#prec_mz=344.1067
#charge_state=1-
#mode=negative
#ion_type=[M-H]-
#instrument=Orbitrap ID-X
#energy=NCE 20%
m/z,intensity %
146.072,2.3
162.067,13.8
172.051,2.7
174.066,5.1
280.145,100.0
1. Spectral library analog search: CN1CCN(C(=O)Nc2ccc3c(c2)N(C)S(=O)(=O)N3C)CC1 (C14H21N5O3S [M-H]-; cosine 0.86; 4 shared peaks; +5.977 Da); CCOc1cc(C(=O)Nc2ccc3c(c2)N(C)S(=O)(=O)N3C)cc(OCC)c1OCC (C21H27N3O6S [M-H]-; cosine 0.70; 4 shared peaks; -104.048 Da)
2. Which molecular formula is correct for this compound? C17H19N3O3S
3. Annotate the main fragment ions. 280.145 C17H18N3O-; 174.066 C9H8N3O-
4. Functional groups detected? amide; aniline nitrogen; sulfonamide; benzene ring
5. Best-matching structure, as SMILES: N1(C)c2ccc(NC(=O)C(C)c3ccccc3)cc2N(C)S1(=O)=O
